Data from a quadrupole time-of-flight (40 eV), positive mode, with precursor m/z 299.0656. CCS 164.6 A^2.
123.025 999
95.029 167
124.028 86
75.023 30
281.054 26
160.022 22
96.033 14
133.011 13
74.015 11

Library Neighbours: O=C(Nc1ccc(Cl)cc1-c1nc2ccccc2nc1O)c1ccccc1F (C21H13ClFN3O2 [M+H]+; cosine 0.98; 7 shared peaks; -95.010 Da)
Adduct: [M+H]+
Neutral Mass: 298.0576
Formula: C16H11FN2OS
Smiles: c1ccccc1-c1csc(NC(=O)c2ccccc2F)n1
